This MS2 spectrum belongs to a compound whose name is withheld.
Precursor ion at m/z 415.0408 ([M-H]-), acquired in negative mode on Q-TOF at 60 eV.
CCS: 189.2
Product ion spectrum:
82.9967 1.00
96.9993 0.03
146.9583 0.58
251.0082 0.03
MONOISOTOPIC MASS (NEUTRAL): 416.0476
Formula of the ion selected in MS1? C17H14F3N2O3S2-
Identify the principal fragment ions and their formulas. 146.9583 C4H3O2S2-
The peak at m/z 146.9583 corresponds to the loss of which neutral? C13H11F3N2O
Formula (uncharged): C17H15F3N2O3S2
Which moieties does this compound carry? amide; aniline nitrogen; sulfonamide; benzene ring; thiophene; trifluoromethyl; alkyne
Structural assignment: C#CCN(CC(F)(F)F)C(=O)Cc1ccc(NS(=O)(=O)c2cccs2)cc1
